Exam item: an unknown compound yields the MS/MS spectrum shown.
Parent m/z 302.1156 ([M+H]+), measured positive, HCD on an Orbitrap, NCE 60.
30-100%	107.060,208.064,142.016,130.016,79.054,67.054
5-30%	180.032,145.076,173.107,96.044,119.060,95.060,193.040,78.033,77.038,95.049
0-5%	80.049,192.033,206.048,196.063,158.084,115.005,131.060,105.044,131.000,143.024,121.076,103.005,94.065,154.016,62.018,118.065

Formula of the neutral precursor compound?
C15H16ClN5
Translate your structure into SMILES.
Clc1cnc(N2CCC3CN(c4ccccn4)CC32)nc1
